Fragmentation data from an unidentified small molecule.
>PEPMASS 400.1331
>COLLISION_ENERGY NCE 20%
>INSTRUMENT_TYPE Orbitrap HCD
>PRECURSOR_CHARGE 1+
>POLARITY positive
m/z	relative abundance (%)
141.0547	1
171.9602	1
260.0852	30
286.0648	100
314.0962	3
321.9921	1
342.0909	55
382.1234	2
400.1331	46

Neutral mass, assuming [M+H]+: 400.1331 - 1.0073 = 399.1258 Da.
Mass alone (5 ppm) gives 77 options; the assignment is C20H21N3O4S, error +1.4 ppm, RDBE 12.
Consistent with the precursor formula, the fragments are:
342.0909 C17H16N3O3S+, loss of C3H6O
314.0962 C16H16N3O2S+, loss of C4H6O2
286.0648 C14H12N3O2S+, loss of C6H10O2
260.0852 C13H14N3OS+, loss of C7H8O3
Which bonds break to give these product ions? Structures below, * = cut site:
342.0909 *C(=O)CC(*)C(=O)Nc1nc(-c2c(C)[nH]c3ccc(OC)cc23)cs1
314.0962 *CC(*)C(=O)Nc1nc(-c2c(C)[nH]c3ccc(OC)cc23)cs1
286.0648 *C(=O)Nc1nc(-c2c(C)[nH]c3ccc(OC)cc23)cs1
260.0852 *Nc1nc(-c2c(C)[nH]c3ccc(OC)cc23)cs1
Best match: C1(=O)CC(C(=O)Nc2nc(-c3c(C)[nH]c4ccc(OC)cc34)cs2)C(C)(C)O1 [C20H21N3O4S]
